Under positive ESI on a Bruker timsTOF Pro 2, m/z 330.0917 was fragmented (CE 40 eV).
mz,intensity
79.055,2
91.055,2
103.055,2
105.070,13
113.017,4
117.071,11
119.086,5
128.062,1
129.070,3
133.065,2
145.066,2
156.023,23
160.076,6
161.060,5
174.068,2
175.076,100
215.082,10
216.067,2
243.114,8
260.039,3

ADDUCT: [M+H]+
CANDIDATE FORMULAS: C10H21Cl2N5OS (+0.1 ppm), C13H22ClF2NS2 (-1.8 ppm), C16H15N3O3S (+3.1 ppm), C15H14F3NO4 (-9.3 ppm); 70 CHNOPSFCl formulas within 10 ppm
FORMULA: C16H15N3O3S
PRECURSOR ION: C16H16N3O3S+
FRAGMENTS: 175.076 C11H11O2+; 156.023 C5H6N3OS+; 117.071 C9H9+
GROUPS: amide, benzene ring
SMILES: c1(CC)nnc(NC(=O)c2cc(=O)c3cc(C)cc(C)c3o2)s1
